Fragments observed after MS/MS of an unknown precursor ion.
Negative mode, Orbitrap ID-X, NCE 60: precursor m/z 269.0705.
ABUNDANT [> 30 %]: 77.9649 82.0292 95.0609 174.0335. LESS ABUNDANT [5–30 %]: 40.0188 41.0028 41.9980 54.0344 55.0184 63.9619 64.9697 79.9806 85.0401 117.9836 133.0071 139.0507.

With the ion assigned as [M-H]-, the free molecule has mass 269.0705 + 1.0073 = 270.0778.
Q: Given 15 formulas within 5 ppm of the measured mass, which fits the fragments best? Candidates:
C7H12F2N4O5 +0.7 ppm, 78%
C10H14N4O3S -3.3 ppm, 100%
C8H8F2N8O -4.2 ppm, 77%
The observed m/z 77.9649 matches NO2S-, which is contained in C10H14N4O3S and absent from C7H12F2N4O5.
Preferred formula C10H14N4O3S -- -3.3 ppm, RDBE 6, strongest fragment support.
Fragments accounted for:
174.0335 C5H8N3O2S-, loss of C5H5NO
95.0609 C5H7N2-, loss of C5H6N2O3S
82.0292 C4H4NO-, loss of C6H9N3O2S
77.9649 NO2S-, loss of C10H13N3O
54.0344 C3H4N-, loss of C7H9N3O3S
The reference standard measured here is 1,3-dimethyl-N-[(4-methyl-1,3-oxazol-5-yl)methyl]-1H-pyrazole-4-sulfonamide, C10H14N4O3S, Cc1nn(C)cc1S(=O)(=O)NCc1ocnc1C.
